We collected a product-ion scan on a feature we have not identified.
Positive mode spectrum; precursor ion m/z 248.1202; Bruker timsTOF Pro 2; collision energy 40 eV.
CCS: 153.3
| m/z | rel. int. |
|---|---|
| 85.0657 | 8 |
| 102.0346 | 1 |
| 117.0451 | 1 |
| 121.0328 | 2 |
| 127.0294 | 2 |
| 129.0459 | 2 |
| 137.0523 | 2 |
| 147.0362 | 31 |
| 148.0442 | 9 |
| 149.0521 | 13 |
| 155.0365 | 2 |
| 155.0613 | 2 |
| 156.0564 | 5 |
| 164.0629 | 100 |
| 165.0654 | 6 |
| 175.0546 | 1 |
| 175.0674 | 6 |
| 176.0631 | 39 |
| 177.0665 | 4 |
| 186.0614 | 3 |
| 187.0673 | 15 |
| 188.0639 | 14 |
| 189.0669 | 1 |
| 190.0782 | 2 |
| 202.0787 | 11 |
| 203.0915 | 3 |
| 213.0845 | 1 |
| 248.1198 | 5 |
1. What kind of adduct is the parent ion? [M+H]+
2. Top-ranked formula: C13H14FN3O
3. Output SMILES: Fc1cccc2c(NCC3CCCO3)ncnc12
